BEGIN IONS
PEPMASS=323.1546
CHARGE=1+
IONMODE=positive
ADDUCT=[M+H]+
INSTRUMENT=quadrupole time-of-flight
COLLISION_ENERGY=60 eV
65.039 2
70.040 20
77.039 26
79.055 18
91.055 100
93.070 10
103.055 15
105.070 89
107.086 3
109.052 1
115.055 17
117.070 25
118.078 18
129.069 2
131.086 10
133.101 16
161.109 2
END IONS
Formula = C15H22N4O2S
Smiles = CC(Cn1cncn1)NS(=O)(=O)c1ccc(C(C)(C)C)cc1
Name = 4-tert-butyl-N-[1-(1H-1,2,4-triazol-1-yl)propan-2-yl]benzene-1-sulfonamide
